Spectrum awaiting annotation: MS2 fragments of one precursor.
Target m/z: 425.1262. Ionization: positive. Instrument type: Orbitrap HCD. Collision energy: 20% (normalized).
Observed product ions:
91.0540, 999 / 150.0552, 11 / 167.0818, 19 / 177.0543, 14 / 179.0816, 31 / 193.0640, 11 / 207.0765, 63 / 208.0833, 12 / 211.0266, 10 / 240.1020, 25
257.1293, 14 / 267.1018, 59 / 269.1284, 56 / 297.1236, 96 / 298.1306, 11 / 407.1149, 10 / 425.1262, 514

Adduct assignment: [M+H]+. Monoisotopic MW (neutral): 424.1190. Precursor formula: C23H22ClN2O4+. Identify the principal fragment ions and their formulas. 297.1236 C17H17N2O3+, 269.1284 C16H17N2O2+, 207.0765 C10H11N2O3+, 179.0816 C9H11N2O2+, 91.0540 C7H7+. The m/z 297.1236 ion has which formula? C17H17N2O3+. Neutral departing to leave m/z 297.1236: C6H5ClO. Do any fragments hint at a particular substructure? 91.0540 = benzyl/tropylium. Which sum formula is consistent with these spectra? C23H21ClN2O4. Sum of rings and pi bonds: 14. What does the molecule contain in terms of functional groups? amide; methoxy; benzene ring; aryl chloride. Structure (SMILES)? COc1cccc(C=NNC(=O)COc2ccc(Cl)cc2)c1OCc1ccccc1.
